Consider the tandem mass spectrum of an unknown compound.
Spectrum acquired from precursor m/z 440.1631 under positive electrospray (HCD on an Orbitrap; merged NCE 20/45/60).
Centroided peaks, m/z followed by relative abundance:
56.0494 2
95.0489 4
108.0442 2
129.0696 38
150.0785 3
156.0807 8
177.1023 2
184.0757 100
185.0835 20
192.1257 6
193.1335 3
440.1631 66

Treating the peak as [M+H]+ leaves a neutral of 440.1631 - 1.0073 = 439.1558 Da.
Accurate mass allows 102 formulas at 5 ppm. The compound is C23H25N3O4S (-1.7 ppm, 13 rings plus double bonds).
Here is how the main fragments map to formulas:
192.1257 C11H16N2O+, loss of C12H10NO3S
184.0757 C12H10NO+, loss of C11H16N2O3S
156.0807 C11H10N+, loss of C12H16N2O4S
150.0785 C8H10N2O+, loss of C15H16NO3S
95.0489 C6H7O+, loss of C17H19N3O3S
Fragment-to-structure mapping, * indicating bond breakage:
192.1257 *c1cc2n(c1)CCCN(C(C)C)C2=O
184.0757 *Nc1ccc(Oc2ccccc2)cc1
150.0785 *c1cc2n(c1)CCCN(*)C2=O
95.0489 *Oc1ccccc1
What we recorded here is 1-OXO-N-(4-PHENOXYPHENYL)-2-(PROPAN-2-YL)-1H,2H,3H,4H,5H-PYRROLO[1,2-A][1,4]DIAZEPINE-8-SULFONAMIDE, with formula C23H25N3O4S and SMILES CC(C)N1CCCn2cc(S(=O)(=O)Nc3ccc(Oc4ccccc4)cc3)cc2C1=O.
